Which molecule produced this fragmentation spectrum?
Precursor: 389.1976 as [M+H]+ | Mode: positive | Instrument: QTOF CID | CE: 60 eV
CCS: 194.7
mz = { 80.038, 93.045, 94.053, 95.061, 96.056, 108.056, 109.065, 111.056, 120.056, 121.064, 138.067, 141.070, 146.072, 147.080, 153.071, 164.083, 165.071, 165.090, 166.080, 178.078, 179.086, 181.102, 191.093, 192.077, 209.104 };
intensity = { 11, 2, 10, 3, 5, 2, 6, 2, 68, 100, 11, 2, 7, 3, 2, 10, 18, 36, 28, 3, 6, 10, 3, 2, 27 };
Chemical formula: C23H24N4O2
Proposed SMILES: CC(NC(=O)C1CC(O)CN1c1ccncn1)c1ccc(-c2ccccc2)cc1
Name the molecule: N-[(1S)-1-{[1,1'-biphenyl]-4-yl}ethyl]-4-hydroxy-1-(pyrimidin-4-yl)pyrrolidine-2-carboxamide
